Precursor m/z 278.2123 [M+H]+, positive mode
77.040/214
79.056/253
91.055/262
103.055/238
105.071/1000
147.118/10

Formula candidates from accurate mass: C14H28FNO3 (-1.1 ppm), C17H27NO2 (+3.0 ppm), C14H31NO2S (-9.1 ppm); 6 CHNOPSFCl formulas within 10 ppm. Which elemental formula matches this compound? C17H27NO2. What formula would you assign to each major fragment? 105.071 C8H9+, 103.055 C8H7+, 91.055 C7H7+, 79.056 C6H7+, 77.040 C6H5+. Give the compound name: 4-[({[4-(2-methylpropyl)phenyl]methyl}amino)methyl]oxan-4-ol. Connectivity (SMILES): CC(C)Cc1ccc(CNCC2(O)CCOCC2)cc1. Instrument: Bruker timsTOF Pro 2. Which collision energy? 60 eV. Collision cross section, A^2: 177.6.
